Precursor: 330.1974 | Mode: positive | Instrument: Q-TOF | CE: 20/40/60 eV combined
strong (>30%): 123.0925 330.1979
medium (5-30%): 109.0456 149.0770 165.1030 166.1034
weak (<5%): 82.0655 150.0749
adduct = [M+H]+
candidate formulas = C9H22F3N9O (+0.6 ppm), C19H24FN3O (-0.7 ppm), C11H28FN5O3S (+1.3 ppm), C14H27N5O2S (+4.8 ppm), C19H27N3S (-7.4 ppm); 24 CHNOPSFCl formulas within 10 ppm
formula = C19H24FN3O
fragments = 166.1034 C10H13FN+, 165.1030 C9H13N2O+, 149.0770 C10H10F+, 109.0456 C7H6F+, 82.0655 C5H8N+
diagnostic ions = 109.0456 = fluorobenzyl
smiles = Cc1n[nH]c(C)c1C(C)CC(=O)N1CCc2cc(F)ccc2C1C
